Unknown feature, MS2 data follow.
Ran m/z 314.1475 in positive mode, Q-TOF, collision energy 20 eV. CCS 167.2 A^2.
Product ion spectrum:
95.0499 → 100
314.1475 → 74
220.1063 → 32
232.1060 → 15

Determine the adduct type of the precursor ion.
[M+H]+
What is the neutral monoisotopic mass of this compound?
313.1402
Best-fit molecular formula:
C15H18F3N3O
Annotated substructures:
secondary amine, furan, imidazole, trifluoromethyl
Annotated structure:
Cc1ccc(CNCC2CCc3nc(C(F)(F)F)cn3C2)o1
Library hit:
[(5-methylfuran-2-yl)methyl]({[2-(trifluoromethyl)-5H,6H,7H,8H-imidazo[1,2-a]pyridin-6-yl]methyl})amine
